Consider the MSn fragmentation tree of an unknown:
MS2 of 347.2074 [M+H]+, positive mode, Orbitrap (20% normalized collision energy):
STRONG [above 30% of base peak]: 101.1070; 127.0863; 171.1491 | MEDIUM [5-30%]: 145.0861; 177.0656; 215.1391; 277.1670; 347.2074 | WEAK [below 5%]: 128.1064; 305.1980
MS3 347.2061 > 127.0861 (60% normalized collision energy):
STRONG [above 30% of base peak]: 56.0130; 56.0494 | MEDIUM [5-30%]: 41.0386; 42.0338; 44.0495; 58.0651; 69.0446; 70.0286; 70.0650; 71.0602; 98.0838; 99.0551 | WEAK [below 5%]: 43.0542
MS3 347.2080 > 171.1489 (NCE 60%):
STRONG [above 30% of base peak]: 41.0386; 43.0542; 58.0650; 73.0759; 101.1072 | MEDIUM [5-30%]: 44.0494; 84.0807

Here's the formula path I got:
C18H27N4O3+ -(C12H16N2O2)-> C6H11N2O+
C18H27N4O3+ -(C9H8N2O2)-> C9H19N2O+
Suggest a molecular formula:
C18H26N4O3
Please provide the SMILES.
CC(=O)Nc1cccc(NC(=O)N2CCCN(C(=O)C(C)C)CC2)c1
